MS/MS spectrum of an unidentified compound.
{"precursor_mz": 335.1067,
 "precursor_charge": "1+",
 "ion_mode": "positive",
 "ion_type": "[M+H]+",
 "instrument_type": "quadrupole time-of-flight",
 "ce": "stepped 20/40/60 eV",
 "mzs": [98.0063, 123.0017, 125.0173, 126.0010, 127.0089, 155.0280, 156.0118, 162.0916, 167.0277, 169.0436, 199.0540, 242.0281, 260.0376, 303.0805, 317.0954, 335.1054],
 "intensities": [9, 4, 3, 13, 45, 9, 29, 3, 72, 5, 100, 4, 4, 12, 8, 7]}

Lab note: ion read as [M+H]+, so M = 335.1067 - 1.0073 = 334.0994 Da.
Got 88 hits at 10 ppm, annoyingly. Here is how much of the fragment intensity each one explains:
C9H18N8O2S2 0.0 ppm, 95%
C8H20ClFN6O3S +1.2 ppm, 74%
C13H19FN2O5S -1.3 ppm, 91%
C16H18N2O4S +2.1 ppm, 100%
Assigned: C16H18N2O4S; ppm error +2.1; rings + double bonds 9.
Product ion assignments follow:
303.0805 C15H15N2O3S+, loss of methanol (CH4O)
167.0277 C7H7N2OS+, loss of C9H12O3
156.0118 C6H6NO2S+, loss of C10H13NO2
127.0089 C5H5NOS+, loss of C11H14NO3
126.0010 C5H4NOS+, loss of C11H15NO3
Fragment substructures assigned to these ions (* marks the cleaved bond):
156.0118 *C(=O)c1csc(COC)n1
127.0089 *c1csc(COC)n1
126.0010 *c1csc(COC)n1
Identification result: {4-[2-(methoxymethyl)-1,3-thiazole-4-carbonyl]-2,3,4,5-tetrahydro-1,4-benzoxazepin-5-yl}methanol (C16H18N2O4S) with SMILES C(O)C1c2ccccc2OCCN1C(=O)c1csc(COC)n1.
